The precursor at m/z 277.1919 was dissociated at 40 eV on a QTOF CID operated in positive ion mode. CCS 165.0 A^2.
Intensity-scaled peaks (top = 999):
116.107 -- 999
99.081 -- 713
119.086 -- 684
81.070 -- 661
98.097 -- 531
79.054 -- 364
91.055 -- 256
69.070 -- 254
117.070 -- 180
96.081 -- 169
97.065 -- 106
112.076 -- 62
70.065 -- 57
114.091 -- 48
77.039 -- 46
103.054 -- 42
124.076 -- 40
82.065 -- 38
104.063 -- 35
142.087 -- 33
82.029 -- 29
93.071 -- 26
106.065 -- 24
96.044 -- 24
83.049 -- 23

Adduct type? [M+H]+. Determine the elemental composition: C16H24N2O2. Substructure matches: alcohol, urea, benzene ring, pyrrolidine. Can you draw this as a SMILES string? Cc1cccc(CCNC(=O)N2CCC(CCO)C2)c1.
